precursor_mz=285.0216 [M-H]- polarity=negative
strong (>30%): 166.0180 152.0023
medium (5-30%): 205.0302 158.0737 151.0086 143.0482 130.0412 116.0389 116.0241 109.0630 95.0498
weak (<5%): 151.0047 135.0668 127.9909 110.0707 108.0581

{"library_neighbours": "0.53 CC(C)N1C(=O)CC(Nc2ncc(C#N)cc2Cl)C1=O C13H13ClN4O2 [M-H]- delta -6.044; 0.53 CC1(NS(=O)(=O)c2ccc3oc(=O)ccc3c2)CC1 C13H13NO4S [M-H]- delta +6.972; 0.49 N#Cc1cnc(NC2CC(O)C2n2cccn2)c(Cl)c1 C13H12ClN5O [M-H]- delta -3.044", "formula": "C10H11ClN4O2S", "fragments": "108.0581 C5H6N3-", "smiles": "CCc1nc(CS(=O)(=O)c2ccc(Cl)cn2)n[nH]1", "name": "5-chloro-2-[(5-ethyl-1H-1,2,4-triazol-3-yl)methanesulfonyl]pyridine", "instrument": "Bruker timsTOF Pro 2", "collision_energy": "60 eV", "ccs": "162.8"}
